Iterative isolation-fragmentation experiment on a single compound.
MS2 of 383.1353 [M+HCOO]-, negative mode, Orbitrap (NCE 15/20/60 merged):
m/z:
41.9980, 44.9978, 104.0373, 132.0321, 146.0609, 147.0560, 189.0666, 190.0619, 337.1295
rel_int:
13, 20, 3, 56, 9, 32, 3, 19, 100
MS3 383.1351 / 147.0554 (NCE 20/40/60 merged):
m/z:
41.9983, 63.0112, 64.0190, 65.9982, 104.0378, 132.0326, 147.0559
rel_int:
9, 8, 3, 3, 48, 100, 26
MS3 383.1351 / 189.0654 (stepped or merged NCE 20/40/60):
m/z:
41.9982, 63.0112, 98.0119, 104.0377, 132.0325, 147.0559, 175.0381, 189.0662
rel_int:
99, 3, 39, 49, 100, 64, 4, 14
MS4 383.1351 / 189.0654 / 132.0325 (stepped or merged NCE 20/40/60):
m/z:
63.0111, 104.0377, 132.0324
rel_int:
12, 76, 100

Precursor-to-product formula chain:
C19H19N4O5-, minus C11H12N2O4 gives C8H7N2O-
Identify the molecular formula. C18H18N4O3
What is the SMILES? COc1ccn2ncc(C(=O)NC(Cc3ccccc3)C(N)=O)c2c1
